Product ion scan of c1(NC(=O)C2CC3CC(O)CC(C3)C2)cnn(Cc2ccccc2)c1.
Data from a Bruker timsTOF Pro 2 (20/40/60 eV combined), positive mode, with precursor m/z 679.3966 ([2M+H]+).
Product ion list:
S, above 30% of base peak: m/z 340.2023 [C20H26N3O2+]
M, 5-30%: m/z 91.0544 [C7H7+] 322.1914 [C20H24N3O+]
W, below 5%: m/z 121.1019 [C9H13+] 174.1035 [C10H12N3+] 200.0816 [C11H10N3O+]
CCS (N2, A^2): 276.0
